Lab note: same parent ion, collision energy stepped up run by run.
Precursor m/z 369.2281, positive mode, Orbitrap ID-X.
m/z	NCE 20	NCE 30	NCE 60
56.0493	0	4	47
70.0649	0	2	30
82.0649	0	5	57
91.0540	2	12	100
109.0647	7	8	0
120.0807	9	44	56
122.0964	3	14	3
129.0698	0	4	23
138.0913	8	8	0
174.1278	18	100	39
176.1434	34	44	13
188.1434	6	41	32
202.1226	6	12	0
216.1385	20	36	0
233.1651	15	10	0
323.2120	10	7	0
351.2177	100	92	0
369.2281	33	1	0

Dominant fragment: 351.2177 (C21H27N4O+) at low energy, 91.0540 (C7H7+) at high energy.
{"adduct": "[M+H]+", "fragments": "351.2177 C21H27N4O+; 216.1385 C14H18NO+; 202.1226 C13H16NO+; 188.1434 C13H18N+; 176.1434 C12H18N+; 174.1278 C12H16N+; 129.0698 C10H9+; 122.0964 C8H12N+", "formula": "C21H28N4O2", "smiles": "O=C(Cn1cc(CC2(O)CCC2)nn1)N1CCC(Cc2ccccc2)CC1"}
